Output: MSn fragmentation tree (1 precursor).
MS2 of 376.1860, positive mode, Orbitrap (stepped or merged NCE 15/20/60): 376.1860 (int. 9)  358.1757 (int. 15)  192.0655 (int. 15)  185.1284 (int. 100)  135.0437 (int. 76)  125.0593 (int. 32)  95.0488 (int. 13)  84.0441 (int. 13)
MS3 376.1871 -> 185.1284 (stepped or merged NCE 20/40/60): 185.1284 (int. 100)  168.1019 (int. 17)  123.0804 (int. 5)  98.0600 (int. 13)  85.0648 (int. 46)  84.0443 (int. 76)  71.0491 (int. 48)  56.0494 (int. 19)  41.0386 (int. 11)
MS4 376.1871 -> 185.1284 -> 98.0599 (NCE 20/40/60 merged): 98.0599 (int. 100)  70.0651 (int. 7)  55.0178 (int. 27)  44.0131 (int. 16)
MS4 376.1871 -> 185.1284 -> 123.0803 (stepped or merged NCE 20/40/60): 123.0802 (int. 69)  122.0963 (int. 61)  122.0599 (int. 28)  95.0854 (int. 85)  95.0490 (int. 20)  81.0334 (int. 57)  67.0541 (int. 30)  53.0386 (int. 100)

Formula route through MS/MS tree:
C19H26N3O5+ -(C10H9NO3)-> C9H17N2O2+ -(C4H9NO)-> C5H8NO+
C19H26N3O5+ -(C10H9NO3)-> C9H17N2O2+ -(CH6N2O)-> C8H11O+
{"adduct": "[M+H]+", "formula": "C19H25N3O5", "smiles": "COc1cccc(C(=O)NCC(=O)NC2CCC(=O)NC2C2CCCO2)c1"}
